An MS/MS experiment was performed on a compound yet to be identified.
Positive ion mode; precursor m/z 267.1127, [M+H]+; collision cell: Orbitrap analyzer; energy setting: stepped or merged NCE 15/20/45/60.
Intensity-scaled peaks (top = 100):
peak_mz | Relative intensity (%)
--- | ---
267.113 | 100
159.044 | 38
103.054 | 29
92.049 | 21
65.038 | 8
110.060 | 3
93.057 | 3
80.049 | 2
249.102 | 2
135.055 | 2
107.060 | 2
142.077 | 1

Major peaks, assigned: 159.044 C10H7O2+; 103.054 C8H7+; 93.057 C6H7N+; 92.049 C6H6N+
Deduce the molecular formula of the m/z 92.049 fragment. C6H6N+
The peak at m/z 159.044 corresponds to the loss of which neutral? C6H8N2
MolecularFormula: C16H14N2O2
Unsaturation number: 11
What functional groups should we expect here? amide, benzene ring, pyridine, furan
What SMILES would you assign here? Cc1cccc2cc(C(=O)NCc3cccnc3)oc12
